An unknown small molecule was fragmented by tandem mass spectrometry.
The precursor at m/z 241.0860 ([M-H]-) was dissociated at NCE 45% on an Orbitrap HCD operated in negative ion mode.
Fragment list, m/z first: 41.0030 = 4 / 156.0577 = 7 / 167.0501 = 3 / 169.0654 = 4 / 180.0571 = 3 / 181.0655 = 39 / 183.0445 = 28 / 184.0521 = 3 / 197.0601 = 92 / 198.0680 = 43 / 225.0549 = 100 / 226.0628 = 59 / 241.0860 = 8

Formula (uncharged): C15H14O3
Write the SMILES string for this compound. COc1cc(O)cc(C=Cc2cccc(O)c2)c1
Putative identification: Thunalbene
